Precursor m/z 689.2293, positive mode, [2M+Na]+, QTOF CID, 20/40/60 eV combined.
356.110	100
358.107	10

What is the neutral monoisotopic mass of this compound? 333.1199. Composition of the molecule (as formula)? C18H20FNO2S.
